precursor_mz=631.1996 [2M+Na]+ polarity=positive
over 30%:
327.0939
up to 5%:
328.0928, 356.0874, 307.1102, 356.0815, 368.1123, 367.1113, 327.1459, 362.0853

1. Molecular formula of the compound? C16H17FN2OS
2. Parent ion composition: C32H34F2N4NaO2S2+
3. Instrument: Bruker timsTOF Pro 2
4. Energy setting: 20/40/60 eV combined
5. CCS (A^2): 236.2
